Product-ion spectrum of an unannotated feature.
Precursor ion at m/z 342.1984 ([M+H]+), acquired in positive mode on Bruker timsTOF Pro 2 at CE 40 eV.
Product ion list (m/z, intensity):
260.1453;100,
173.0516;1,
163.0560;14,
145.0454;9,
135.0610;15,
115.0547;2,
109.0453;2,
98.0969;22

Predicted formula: C20H24FN3O
SMILES: Cc1cnn(CC2CCCCN2C(=O)C2CC2c2ccccc2F)c1
Name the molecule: 1-[2-(2-fluorophenyl)cyclopropanecarbonyl]-2-[(4-methyl-1H-pyrazol-1-yl)methyl]piperidine
